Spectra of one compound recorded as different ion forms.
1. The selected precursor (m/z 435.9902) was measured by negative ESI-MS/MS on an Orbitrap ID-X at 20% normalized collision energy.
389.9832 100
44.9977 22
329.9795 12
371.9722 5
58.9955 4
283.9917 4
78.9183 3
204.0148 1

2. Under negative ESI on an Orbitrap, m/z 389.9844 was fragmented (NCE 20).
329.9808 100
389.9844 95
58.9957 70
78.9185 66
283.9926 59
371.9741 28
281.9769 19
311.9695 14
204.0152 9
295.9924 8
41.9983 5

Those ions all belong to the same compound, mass 390.9920 from 435.9902 as [M+HCOO]-; 390.9917 from 389.9844 as [M-H]-.
1. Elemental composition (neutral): C14H18BrNO3S2
2. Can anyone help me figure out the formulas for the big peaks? from the [M+HCOO]- precursor, 389.9832 C14H17BrNO3S2-, 371.9722 C14H15BrNO2S2-, 329.9795 C12H13BrNO3S-, 283.9917 C11H11BrNO3-, 58.9955 C2H3S-
3. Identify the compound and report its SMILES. COc1ccc(Br)c(C(=O)NCC2(O)CSCCSC2)c1
